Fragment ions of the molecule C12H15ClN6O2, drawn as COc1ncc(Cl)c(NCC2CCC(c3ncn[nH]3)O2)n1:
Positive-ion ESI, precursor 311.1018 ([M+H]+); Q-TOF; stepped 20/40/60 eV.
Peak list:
311.1023:94
242.0695:7
228.0538:55
198.0434:9
184.0277:14
172.0277:7
166.0979:100
160.0276:12
148.0874:20
146.0120:13
143.0012:10
134.0717:11
110.0717:7
108.0564:11
84.0561:19
83.0498:9
CCS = 166.4
